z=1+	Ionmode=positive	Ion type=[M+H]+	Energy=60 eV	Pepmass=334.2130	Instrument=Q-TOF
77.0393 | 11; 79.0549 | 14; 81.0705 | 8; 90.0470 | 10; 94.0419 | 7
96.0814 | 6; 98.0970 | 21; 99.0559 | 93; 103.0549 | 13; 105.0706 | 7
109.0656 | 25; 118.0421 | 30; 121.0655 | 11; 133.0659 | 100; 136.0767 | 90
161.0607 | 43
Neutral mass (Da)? 333.2052
Formula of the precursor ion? C18H28N3O3+
Fragment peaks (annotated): 136.0767 C8H10NO+, 133.0659 C9H9O+, 99.0559 C4H7N2O+
Anyone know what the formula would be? C18H27N3O3
Candidate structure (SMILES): CC(=O)NC(CC(=O)N1CCC(N)CC1C)c1ccc(OC)cc1
Identify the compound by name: N-[3-(4-amino-2-methylpiperidin-1-yl)-1-(4-methoxyphenyl)-3-oxopropyl]acetamide
